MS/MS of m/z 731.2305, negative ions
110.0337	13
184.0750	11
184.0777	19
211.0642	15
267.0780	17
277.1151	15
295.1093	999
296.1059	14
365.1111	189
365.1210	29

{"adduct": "[2M-H]-", "formula": "C18H17F3N2O3", "groups": "amide, alcohol, methoxy, benzene ring, pyridine, pyrrolidine, trifluoromethyl", "name": "1-[5-(4-methoxyphenyl)pyridine-3-carbonyl]-3-(trifluoromethyl)pyrrolidin-3-ol", "smiles": "COc1ccc(-c2cncc(C(=O)N3CCC(O)(C(F)(F)F)C3)c2)cc1", "instrument": "Bruker timsTOF Pro 2", "collision_energy": "stepped 20/40/60 eV", "ccs": "245.1"}
